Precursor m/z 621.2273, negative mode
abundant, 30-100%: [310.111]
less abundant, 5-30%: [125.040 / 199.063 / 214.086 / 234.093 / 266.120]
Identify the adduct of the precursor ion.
[2M-H]-
How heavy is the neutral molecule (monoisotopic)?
311.1169
Based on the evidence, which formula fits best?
C15H18FNO5
Rings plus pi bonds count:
7
Translate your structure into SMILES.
C1CC(COC)(C(=O)O)CN1C(=O)c1cccc(OC)c1F
Which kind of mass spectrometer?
Bruker timsTOF Pro 2
Energy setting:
40 eV
Collision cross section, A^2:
234.5
